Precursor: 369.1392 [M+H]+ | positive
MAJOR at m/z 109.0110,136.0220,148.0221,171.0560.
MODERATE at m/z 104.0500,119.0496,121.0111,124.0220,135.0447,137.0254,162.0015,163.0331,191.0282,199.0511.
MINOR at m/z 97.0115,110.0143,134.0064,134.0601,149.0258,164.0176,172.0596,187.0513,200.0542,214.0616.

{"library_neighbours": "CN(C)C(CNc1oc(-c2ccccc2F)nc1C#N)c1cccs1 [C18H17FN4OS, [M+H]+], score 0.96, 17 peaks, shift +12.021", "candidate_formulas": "C10H20F4N4O6 (+0.1 ppm), C24H17FN2O (-1.5 ppm), C19H20N4O2S (+3.3 ppm), C13H22ClF5N2O2 (+8.0 ppm); 105 CHNOPSFCl formulas within 10 ppm", "formula": "C19H20N4O2S", "smiles": "COc1ccc(-c2nc(C#N)c(NCC(c3cccs3)N(C)C)o2)cc1", "instrument": "Bruker timsTOF Pro 2", "collision_energy": "40 eV", "ccs": "193.2"}
